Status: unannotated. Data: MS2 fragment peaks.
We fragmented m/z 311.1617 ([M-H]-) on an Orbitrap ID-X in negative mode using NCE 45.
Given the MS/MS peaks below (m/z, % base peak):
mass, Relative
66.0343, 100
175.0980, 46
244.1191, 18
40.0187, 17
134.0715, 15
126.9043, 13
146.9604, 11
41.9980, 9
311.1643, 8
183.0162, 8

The [M-H]- assignment implies a neutral mass of 311.1617 + 1.0073 = 312.1690 Da.
5 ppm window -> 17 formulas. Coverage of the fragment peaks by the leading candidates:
C16H20N6O -2.8 ppm, 86%
C8H22ClFN10 -3.7 ppm, 76%
C9H25N6O4P +4.8 ppm, 64%
Since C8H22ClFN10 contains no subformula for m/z 41.9980, and C16H20N6O yields CNO-, the latter is preferred.
The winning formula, C16H20N6O, shows a -2.8 ppm deviation and RDBE 10.
Fragment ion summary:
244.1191 C12H14N5O-, loss of C4H5N
175.0980 C9H11N4-, loss of C7H8N2O
66.0343 C4H4N-, loss of C12H15N5O
41.9980 CNO-, loss of C15H19N5; cyanate
40.0187 C2H2N-, loss of C14H17N5O
Substructure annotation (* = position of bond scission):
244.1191 *CCNC(=O)c1cc(-c2c(C)nn(C)c2C)n[nH]1
175.0980 *c1cc(-c2c(C)nn(C)c2C)n[nH]1
66.0343 *n1cccc1
With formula C16H20N6O, the structure that explains the spectrum is Cc1nn(C)c(C)c1-c1cc(C(=O)NCCn2cccc2)[nH]n1.
